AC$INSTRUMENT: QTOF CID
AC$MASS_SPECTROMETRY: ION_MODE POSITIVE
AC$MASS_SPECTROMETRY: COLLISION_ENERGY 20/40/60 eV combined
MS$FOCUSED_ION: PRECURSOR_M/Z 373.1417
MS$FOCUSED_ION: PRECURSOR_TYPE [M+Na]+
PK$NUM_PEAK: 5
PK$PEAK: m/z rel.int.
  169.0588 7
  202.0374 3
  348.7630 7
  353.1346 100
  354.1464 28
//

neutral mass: 350.1543
precursor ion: C20H19FN4NaO+
fragments: 353.1346 C20H18N4NaO+, 169.0588 C8H8N3Na+
formula: C20H19FN4O
groups: amide; benzene ring; pyridine; pyrrolidine; pyrazole
smiles: Cc1ccccc1C1(F)CCN(C(=O)c2cc(-n3cccn3)ccn2)C1
